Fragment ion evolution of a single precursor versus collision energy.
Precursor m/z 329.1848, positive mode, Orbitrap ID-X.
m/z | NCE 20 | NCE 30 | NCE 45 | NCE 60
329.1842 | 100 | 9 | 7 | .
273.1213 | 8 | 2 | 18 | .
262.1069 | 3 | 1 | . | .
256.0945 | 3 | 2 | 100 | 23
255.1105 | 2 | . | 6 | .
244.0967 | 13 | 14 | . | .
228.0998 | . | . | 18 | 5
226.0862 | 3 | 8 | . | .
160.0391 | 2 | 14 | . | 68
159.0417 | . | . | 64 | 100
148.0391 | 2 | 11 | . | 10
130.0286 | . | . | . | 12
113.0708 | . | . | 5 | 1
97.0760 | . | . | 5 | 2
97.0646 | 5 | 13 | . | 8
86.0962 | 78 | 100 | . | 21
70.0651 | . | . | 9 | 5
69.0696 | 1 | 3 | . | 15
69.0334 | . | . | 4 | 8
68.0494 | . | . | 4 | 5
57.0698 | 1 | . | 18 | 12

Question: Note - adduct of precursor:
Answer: [M+H]+
Question: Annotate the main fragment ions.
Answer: 273.1213 C15H17N2O3+; 256.0945 C15H14NO3+; 244.0967 C14H14NO3+; 228.0998 C14H14NO2+; 160.0391 C9H6NO2+; 148.0391 C8H6NO2+; 130.0286 C8H4NO+; 97.0646 C6H9O+
Question: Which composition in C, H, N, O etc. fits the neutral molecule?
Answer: C19H24N2O3
Question: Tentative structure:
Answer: C1CCCC1NC(=O)CCCCCN1C(=O)c2ccccc2C1=O
